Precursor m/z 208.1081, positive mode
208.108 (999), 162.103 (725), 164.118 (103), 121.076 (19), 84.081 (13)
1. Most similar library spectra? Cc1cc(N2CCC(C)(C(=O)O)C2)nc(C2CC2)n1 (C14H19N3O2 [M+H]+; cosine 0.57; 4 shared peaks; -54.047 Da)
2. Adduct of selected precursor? [M+H]+
3. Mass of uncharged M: 207.1008
4. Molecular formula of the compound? C10H13N3O2
5. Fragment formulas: 164.118 C9H14N3+, 162.103 C9H12N3+
6. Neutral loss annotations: CO2 (carbon dioxide) to 164.118; CH2O2 (formic acid (or H2O + CO)) to 162.103
7. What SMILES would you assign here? c1cnc(N2CCCCC2)nc1C(=O)O
8. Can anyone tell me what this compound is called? 2-(piperidin-1-yl)pyrimidine-4-carboxylic acid
9. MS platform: Orbitrap ID-X
10. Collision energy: NCE 20
